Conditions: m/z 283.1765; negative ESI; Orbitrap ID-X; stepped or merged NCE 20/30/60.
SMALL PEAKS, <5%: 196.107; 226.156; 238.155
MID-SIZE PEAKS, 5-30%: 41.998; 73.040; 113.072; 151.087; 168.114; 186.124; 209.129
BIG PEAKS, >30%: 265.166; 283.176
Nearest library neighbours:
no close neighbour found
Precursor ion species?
[M-H]-
Neutral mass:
284.1848
Formula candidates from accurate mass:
C13H27ClF2N2 (+2.4 ppm), C11H26F2N4S (-3.0 ppm), C13H24N4O3 (-3.7 ppm); 5 CHNOPSFCl formulas within 5 ppm
Which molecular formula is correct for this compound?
C13H24N4O3
Main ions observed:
265.166 C13H21N4O2-, 151.087 C8H11N2O-, 41.998 CNO-
Which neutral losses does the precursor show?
H2O (water) to 265.166
Ontology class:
Carboxylic acids and derivatives / Amino acids, peptides, and analogues
Which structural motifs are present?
amide; secondary amine; pyrrolidine
Structure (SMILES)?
CC(C)CC(NC(=O)C1CCCN1)C(=O)NCC(N)=O
Structure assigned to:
Melanostatin
Natural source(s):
Streptomyces clavifer
